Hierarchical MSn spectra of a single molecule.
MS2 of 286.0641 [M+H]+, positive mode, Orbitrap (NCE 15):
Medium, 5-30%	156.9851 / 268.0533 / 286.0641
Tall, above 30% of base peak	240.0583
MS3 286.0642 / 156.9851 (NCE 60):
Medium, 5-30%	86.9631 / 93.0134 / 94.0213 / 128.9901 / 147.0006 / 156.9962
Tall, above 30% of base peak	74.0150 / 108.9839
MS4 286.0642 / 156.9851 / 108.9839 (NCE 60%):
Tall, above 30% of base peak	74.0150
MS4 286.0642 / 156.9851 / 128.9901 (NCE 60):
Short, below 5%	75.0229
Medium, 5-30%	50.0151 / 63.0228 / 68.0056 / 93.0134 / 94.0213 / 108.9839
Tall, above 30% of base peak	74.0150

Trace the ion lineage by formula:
C13H14ClFNO3+, minus C6H11NO2 gives C7H3ClFO+, minus CHFO gives C6H2Cl+
C13H14ClFNO3+, minus C6H11NO2 gives C7H3ClFO+, minus CO gives C6H3ClF+
formula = C13H13ClFNO3
smiles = O=C(NC1(C(=O)O)CCCC1)c1cc(Cl)ccc1F
